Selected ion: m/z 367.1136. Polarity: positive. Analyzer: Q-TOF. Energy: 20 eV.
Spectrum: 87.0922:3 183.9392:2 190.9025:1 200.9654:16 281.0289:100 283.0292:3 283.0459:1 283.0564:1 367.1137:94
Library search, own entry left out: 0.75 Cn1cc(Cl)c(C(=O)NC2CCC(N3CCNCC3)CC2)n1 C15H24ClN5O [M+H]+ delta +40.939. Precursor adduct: [M+H]+. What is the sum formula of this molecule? C16H23BrN4O. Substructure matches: amide, secondary amine, tertiary amine, pyridine, piperazine, aryl bromide. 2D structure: O=C(NC1CCC(N2CCNCC2)CC1)c1ccncc1Br.
